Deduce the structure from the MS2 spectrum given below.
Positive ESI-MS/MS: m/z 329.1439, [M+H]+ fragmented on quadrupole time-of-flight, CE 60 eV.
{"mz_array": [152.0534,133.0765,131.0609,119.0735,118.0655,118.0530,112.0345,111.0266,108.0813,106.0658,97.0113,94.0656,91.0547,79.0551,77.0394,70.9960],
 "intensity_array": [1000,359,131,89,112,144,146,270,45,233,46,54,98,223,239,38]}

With [M+H]+ as the ion type, we get M = 329.1439 - 1.0073 = 328.1366.
Accurate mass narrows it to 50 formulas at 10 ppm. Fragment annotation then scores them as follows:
C14H21FN4O2S -0.9 ppm, 100%
C17H20N4OS +2.6 ppm, 99%
C10H17FN10S +7.3 ppm, 99%
Both C17H20N4OS and C14H21FN4O2S account for the product ions equally. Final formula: C17H20N4OS (+2.6 ppm, RDBE 10).
Identify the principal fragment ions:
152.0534 C8H10NS+, loss of C9H11N3O
133.0765 C8H9N2+, loss of C9H12N2OS
131.0609 C8H7N2+, loss of C9H14N2OS
118.0655 C8H8N+, loss of C9H13N3OS
118.0530 C7H6N2+, loss of C10H15N2OS
106.0658 C7H8N+, loss of C10H13N3OS
94.0656 C6H8N+, loss of C11H13N3OS
Give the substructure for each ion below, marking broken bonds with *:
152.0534 *Cc1nc2c(s1)CCCC2
133.0765 *C1CCc2ncncc2C1
131.0609 *C1CCc2ncncc2C1
118.0530 *CCc1ncncc1C*
The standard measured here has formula C17H20N4OS and structure C1CCCc2sc(CNC(=O)C3CCc4ncncc4C3)nc21.
